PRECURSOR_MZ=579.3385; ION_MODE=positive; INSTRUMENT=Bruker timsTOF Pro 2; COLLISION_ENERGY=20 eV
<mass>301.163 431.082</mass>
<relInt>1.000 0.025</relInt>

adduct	[2M+Na]+
formula	C14H22N4O2
